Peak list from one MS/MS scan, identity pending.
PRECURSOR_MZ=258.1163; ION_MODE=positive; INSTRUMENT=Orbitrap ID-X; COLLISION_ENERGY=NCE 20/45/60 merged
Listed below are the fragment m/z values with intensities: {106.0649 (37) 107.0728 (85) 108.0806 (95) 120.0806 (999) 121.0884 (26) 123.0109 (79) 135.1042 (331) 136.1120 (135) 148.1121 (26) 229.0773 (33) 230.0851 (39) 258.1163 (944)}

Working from [M+H]+: M = 258.1163 - 1.0073 = 257.1090 Da.
Elemental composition C12H19NO3S (+1.8 ppm, RDBE 4), picked from 6 formulas within 5 ppm.
Working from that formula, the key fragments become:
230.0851 C10H16NO3S+, loss of ethylene (C2H4)
229.0773 C10H15NO3S+, loss of C2H5
136.1120 C9H14N+, loss of C3H6O3S
135.1042 C9H13N+, loss of C3H7O3S
123.0109 C3H7O3S+, loss of C9H13N
120.0806 C8H10N+, loss of C4H10O3S
108.0806 C7H10N+, loss of C5H10O3S
107.0728 C7H9N+, loss of C5H11O3S
106.0649 C7H8N+, loss of C5H12O3S
Which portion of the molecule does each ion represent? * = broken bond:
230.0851 *N(CCCS(=O)(=O)O)c1cccc(C)c1
229.0773 *N(CCCS(=O)(=O)O)c1cccc(C)c1
136.1120 *N(CC)c1cccc(C)c1
135.1042 *N(CC)c1cccc(C)c1
These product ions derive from CCN(CCCS(=O)(=O)O)c1cccc(C)c1, molecular formula C12H19NO3S.
Chemical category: Toluenes
